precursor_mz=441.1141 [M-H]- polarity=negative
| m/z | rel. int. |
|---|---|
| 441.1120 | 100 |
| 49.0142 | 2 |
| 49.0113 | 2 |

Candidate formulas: C19H20F6O5 (-0.3 ppm), C23H18N6O2S (+0.4 ppm), C22H23ClN4O2S (-3.7 ppm); 148 CHNOPSFCl formulas within 5 ppm. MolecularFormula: C23H18N6O2S. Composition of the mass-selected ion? C23H17N6O2S-. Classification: Pyrimidines and pyrimidine derivatives. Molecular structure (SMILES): NS(=O)(=O)c1ccc(Nc2nc(-c3cccc(-c4ccccc4)c3)c3[nH]cnc3n2)cc1. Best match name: CDK2 inhibitor 73. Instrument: Orbitrap ID-X. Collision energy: 20% (normalized).
